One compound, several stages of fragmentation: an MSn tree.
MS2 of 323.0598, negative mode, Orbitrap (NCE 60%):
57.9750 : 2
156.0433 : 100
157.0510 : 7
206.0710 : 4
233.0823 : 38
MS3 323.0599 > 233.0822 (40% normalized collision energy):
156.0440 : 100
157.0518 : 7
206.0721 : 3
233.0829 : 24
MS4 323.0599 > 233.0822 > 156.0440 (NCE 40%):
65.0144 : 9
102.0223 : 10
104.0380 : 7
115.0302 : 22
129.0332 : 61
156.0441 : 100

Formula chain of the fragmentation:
C16H11N4O2S- -(C2H2O2S)-> C14H9N4- -(C6H5)-> C8H4N4-
Q: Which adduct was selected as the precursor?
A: [M-H]-
Q: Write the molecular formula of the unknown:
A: C16H12N4O2S
Q: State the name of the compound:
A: [(9-Phenyl-9H-[1,2,4]triazolo[4,3-a]benzimidazol-3-yl)thio]acetic acid
Q: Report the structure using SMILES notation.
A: O=C(O)CSc1nnc2n(-c3ccccc3)c3ccccc3n12
